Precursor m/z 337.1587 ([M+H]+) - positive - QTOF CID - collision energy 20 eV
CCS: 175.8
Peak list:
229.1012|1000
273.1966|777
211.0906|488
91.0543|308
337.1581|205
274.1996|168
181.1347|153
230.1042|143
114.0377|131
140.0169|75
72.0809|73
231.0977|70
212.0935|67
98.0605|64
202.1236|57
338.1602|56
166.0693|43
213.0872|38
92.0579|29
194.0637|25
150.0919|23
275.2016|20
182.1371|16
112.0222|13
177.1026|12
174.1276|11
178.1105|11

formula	C17H24N2O3S
smiles	O=C(C1CCCN(S(=O)(=O)Cc2ccccc2)C1)N1CCCC1
